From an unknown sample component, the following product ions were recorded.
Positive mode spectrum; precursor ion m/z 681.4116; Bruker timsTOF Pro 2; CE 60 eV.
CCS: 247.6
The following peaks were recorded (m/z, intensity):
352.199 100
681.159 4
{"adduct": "[2M+Na]+", "formula": "C19H27N3O2", "name": "1-[2-(5-ethylfuran-2-yl)azepan-1-yl]-3-(1-methyl-1H-pyrazol-4-yl)propan-1-one", "smiles": "C1CCCC(c2ccc(CC)o2)N(C(=O)CCc2cnn(C)c2)C1"}
